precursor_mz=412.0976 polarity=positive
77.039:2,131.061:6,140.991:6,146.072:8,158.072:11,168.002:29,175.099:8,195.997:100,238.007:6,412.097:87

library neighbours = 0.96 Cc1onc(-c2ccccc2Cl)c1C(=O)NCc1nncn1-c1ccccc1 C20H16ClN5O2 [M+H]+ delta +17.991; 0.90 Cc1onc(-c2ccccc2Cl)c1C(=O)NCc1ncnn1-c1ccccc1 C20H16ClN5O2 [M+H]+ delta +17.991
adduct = [M+H]+
formula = C20H15ClFN5O2
fragments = 238.007 C11H6ClFNO2+, 195.997 C9H4ClFNO+, 168.002 C8H4ClFN+
groups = amide; benzene ring; aryl fluoride; aryl chloride
smiles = Cc1onc(-c2c(F)cccc2Cl)c1C(=O)NCc1nncn1-c1ccccc1
instrument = Bruker timsTOF Pro 2
collision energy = stepped 20/40/60 eV
ccs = 190.4
